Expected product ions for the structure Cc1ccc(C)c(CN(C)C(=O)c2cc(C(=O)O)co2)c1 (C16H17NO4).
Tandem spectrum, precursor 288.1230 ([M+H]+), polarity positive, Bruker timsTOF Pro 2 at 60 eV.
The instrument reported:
[91.055, 100]
[119.086, 74]
[77.040, 28]
[104.063, 27]
[103.055, 24]
[117.071, 21]
[115.055, 15]
[79.055, 11]
[93.070, 5]
[92.997, 5]
[65.040, 4]
[102.047, 2]
